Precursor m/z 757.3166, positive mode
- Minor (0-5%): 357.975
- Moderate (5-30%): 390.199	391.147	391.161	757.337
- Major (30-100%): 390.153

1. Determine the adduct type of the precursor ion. [2M+Na]+
2. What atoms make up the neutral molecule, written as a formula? C19H21N5O3
3. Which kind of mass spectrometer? Bruker timsTOF Pro 2
4. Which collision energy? 20 eV
5. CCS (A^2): 220.6
